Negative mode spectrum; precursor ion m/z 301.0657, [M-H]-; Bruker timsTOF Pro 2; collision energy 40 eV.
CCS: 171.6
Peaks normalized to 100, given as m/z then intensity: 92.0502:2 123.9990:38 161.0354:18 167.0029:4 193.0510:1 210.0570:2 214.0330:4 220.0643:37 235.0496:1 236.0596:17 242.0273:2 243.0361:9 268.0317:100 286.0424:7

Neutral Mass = 302.0725
Precursor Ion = C15H13N2O3S-
Fragments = 286.0424 C14H10N2O3S-, 268.0317 C14H8N2O2S-, 243.0361 C13H9NO2S-, 220.0643 C14H8N2O-, 214.0330 C12H8NOS-, 161.0354 C8H5N2O2-, 123.9990 C6H4OS-
Neutral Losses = CH3 (a methyl radical) to 286.0424
Formula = C15H14N2O3S
Rdbe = 10
Groups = amide; benzene ring
Smiles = CS(=O)c1ccc(C(=O)Nc2ccccc2C(N)=O)cc1
Name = N-(2-carbamoylphenyl)-4-methanesulfinylbenzamide
